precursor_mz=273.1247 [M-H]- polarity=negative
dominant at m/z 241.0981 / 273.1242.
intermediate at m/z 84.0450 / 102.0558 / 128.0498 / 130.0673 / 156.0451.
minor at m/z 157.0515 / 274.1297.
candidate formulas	C7H20ClFN6O2 (-0.2 ppm), C15H18N2O3 (+0.9 ppm), C14H23ClO3 (-5.8 ppm); 19 CHNOPSFCl formulas within 10 ppm
formula	C15H18N2O3
fragments	241.0981 C14H13N2O2-; 156.0451 C10H6NO-; 130.0673 C9H8N-; 128.0498 C9H6N-; 102.0558 C4H8NO2-; 84.0450 C4H6NO-
rdbe	8
smiles	COC(=O)CCCNC(=O)Cc1c[nH]c2ccccc12
instrument	Bruker timsTOF Pro 2
collision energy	20 eV
ccs	174.3
